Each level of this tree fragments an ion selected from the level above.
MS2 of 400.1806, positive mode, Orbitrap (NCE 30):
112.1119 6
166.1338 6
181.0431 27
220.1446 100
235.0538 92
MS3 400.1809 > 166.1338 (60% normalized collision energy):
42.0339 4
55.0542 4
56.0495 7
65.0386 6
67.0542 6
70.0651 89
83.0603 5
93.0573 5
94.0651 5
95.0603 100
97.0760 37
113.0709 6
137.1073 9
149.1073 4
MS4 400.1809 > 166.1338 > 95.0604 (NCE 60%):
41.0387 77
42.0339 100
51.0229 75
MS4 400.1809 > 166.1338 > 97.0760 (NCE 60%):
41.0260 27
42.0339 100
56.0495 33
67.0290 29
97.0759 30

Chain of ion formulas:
C20H26N5O2S+ -(C11H10N2O2S)-> C9H16N3+ -(C4H9N)-> C5H7N2+
C20H26N5O2S+ -(C11H10N2O2S)-> C9H16N3+ -(C4H7N)-> C5H9N2+
Adduct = [M+H]+
Formula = C20H25N5O2S
Smiles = C1CC(c2cc(C)[nH]n2)CN(C(=O)CCn2cnc3sc(C)c(C)c3c2=O)C1
